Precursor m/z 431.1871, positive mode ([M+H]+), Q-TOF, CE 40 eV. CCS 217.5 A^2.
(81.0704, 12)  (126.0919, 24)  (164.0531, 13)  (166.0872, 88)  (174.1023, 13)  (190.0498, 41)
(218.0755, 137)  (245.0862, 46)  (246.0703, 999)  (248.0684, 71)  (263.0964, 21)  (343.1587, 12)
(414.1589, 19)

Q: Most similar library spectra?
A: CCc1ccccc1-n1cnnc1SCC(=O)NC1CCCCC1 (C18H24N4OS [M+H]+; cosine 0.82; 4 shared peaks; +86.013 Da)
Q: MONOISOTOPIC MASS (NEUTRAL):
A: 430.1787
Q: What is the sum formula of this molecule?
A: C20H26N6O3S
Q: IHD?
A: 11
Q: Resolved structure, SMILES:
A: CCc1ccccc1-n1cnnc1SCC(=O)NC1CCC(C(=O)NC(N)=O)CC1
Q: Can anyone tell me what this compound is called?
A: N-{4-[(carbamoylamino)carbonyl]cyclohexyl}-2-{[4-(2-ethylphenyl)-4H-1,2,4-triazol-3-yl]sulfanyl}acetamide
